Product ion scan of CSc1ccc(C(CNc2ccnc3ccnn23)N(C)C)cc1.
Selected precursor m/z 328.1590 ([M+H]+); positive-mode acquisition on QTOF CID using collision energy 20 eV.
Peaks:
194.101:9[C11H16NS+] 283.102:100[C15H15N4S+] 285.100:8 328.159:5[C17H22N5S+]
CCS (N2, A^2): 179.7
